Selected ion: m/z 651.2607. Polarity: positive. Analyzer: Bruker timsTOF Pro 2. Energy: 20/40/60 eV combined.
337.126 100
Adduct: [2M+Na]+
Formula: C14H17F3N4O
